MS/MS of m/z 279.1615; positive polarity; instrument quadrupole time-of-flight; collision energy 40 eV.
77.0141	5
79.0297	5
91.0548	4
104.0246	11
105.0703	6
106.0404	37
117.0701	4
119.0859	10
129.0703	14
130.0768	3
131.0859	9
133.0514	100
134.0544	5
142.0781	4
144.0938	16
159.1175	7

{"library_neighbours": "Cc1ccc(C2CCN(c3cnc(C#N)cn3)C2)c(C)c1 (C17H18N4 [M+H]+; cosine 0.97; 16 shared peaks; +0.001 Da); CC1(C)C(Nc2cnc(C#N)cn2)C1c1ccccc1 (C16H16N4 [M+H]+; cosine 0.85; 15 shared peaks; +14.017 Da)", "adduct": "[M+H]+", "formula": "C17H18N4", "diagnostic_ions": "91.0548 = benzyl/tropylium", "rdbe": "11", "smiles": "Cc1cc(C)cc(C2CCN(c3cnc(C#N)cn3)C2)c1", "name": "5-[3-(3,5-dimethylphenyl)pyrrolidin-1-yl]pyrazine-2-carbonitrile"}
